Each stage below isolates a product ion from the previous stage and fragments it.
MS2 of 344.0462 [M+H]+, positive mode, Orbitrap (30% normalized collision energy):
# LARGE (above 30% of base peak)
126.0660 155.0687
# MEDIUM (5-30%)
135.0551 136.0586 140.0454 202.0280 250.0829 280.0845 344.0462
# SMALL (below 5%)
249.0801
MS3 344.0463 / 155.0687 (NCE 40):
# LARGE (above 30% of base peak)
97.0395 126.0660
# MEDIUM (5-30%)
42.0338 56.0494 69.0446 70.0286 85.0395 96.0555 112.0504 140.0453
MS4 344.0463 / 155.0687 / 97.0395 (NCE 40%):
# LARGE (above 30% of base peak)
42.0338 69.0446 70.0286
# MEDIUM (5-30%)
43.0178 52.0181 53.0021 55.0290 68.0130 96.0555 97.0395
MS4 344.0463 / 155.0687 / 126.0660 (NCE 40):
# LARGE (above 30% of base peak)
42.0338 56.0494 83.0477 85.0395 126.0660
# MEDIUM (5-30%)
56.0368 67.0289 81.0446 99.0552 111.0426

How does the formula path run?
C13H15ClN3O4S+, minus C7H6ClO2S gives C6H9N3O2+, minus C2H4NO gives C4H5N2O+
C13H15ClN3O4S+, minus C7H6ClO2S gives C6H9N3O2+, minus CHO gives C5H8N3O+
Question: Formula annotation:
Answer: C13H14ClN3O4S
Question: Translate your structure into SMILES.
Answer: COc1ncc(NS(=O)(=O)Cc2cccc(Cl)c2)c(OC)n1
